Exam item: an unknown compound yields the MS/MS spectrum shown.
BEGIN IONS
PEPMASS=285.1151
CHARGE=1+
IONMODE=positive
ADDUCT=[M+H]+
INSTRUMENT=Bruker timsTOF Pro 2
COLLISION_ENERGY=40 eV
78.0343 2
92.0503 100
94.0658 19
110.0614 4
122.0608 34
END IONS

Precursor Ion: C15H14FN4O+
Formula: C15H13FN4O
Rdbe: 11
Groups: methoxy; aniline nitrogen; benzene ring; pyridine; pyrimidine; aryl fluoride
Smiles: COc1ncccc1CNc1ncnc2c(F)cccc12
